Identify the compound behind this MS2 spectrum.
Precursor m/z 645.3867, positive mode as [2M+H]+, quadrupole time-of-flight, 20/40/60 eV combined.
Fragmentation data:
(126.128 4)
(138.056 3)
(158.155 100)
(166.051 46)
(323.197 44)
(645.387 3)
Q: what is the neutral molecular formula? C17H26N2O4. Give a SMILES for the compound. COCCC1CCCCN(C(=O)Cn2c(C)cc(O)cc2=O)C1. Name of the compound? 4-hydroxy-1-{2-[3-(2-methoxyethyl)azepan-1-yl]-2-oxoethyl}-6-methyl-1,2-dihydropyridin-2-one.
